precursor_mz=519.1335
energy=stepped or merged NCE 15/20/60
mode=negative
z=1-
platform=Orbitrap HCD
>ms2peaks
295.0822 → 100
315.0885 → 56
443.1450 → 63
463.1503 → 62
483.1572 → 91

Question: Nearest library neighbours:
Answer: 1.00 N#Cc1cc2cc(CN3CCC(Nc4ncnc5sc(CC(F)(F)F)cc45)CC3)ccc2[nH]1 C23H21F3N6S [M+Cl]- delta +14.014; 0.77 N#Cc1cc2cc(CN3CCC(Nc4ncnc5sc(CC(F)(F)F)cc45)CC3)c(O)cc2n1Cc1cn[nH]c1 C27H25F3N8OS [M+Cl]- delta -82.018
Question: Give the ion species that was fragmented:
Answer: [M+Cl]-
Question: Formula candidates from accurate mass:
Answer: C17H29FN4O9S (+0.4 ppm), C20H34ClFN2O4S2 (+1.7 ppm), C24H23F3N6S (-3.3 ppm), C22H30F5O2PS (+3.4 ppm); 185 CHNOPSFCl formulas within 5 ppm
Question: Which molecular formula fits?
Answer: C24H23F3N6S
Question: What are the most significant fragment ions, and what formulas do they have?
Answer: 483.1572 C24H22F3N6S-, 463.1503 C24H21F2N6S-, 443.1450 C24H20FN6S-
Question: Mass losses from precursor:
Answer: ClH (hydrogen chloride) to 483.1572
Question: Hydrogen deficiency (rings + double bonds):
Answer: 15
Question: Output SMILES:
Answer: Cc1c(CN2CCC(Nc3ncnc4sc(CC(F)(F)F)cc34)CC2)ccc2[nH]c(C#N)cc12
